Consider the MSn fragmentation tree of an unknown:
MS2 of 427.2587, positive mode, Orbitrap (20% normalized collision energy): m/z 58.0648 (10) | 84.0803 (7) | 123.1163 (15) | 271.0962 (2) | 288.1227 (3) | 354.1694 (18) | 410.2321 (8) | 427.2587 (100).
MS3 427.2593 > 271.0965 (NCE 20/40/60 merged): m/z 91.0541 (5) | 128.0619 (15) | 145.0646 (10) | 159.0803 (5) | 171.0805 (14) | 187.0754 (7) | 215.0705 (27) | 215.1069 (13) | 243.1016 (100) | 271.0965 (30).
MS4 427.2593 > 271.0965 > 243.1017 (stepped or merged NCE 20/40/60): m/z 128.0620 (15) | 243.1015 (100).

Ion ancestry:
C25H35N2O4+ -(C9H20N2)-> C16H15O4+ -(CO)-> C15H15O3+
ADDUCT: [M+H]+
FORMULA: C25H34N2O4
SMILES: Cc1cc(OC(C)C(=O)NC2CC(C)(C)NC(C)(C)C2)c2c3c(c(=O)oc2c1)CCC3
